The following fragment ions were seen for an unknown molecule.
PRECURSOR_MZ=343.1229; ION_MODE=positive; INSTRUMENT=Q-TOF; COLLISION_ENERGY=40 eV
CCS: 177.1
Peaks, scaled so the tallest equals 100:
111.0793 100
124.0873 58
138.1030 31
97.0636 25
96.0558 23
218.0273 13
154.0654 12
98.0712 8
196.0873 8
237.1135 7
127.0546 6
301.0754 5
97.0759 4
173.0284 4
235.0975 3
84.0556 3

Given [M+H]+, one obtains M = 343.1229 - 1.0073 = 342.1156 Da.
Within 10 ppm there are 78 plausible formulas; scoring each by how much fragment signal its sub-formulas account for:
C15H12F2N8 +0.9 ppm, 99%
C17H18N4O2S +1.7 ppm, 100%
C15H23N2O3PS -3.1 ppm, 100%
C9H22N6O4S2 +3.6 ppm, 100%
Equally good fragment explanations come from C17H18N4O2S and C9H22N6O4S2. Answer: C17H18N4O2S, with +1.7 ppm error and RDBE 11.
The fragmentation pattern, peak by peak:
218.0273 C11H8NO2S+, loss of C6H11N3
154.0654 C11H8N+, loss of C6H11N3O2S
138.1030 C7H12N3+, loss of C10H7NO2S
124.0873 C6H10N3+, loss of C11H9NO2S
96.0558 C4H6N3+, loss of C13H13NO2S
Likely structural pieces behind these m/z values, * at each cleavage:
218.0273 *CN1c2cccc3cccc(c23)S1(=O)=O
138.1030 *Cc1nnc(C)n1CCC
124.0873 *c1nnc(C)n1CCC
Formula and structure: C17H18N4O2S; CCCn1c(C)nnc1CN1c2cccc3cccc(c23)S1(=O)=O
